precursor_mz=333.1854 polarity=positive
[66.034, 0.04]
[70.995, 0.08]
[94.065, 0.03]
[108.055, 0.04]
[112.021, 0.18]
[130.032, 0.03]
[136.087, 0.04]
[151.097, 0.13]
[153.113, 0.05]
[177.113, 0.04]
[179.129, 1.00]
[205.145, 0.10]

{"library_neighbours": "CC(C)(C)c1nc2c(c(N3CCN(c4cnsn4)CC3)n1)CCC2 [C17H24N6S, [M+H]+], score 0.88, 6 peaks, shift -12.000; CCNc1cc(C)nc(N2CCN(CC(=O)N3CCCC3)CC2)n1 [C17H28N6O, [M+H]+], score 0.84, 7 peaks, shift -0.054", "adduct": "[M+H]+", "formula": "C16H24N6S", "fragments": "205.145 C11H17N4+; 179.129 C9H15N4+; 153.113 C7H13N4+; 151.097 C7H11N4+; 112.021 C5H6NS+", "groups": "tertiary amine; piperazine; thiazole; pyrimidine", "smiles": "N1(Cc2csc(C)n2)CCN(c2nc(C)cc(NCC)n2)CC1", "name": "N-ethyl-6-methyl-2-{4-[(2-methyl-1,3-thiazol-4-yl)methyl]piperazin-1-yl}pyrimidin-4-amine", "instrument": "Orbitrap ID-X", "collision_energy": "NCE 60%"}
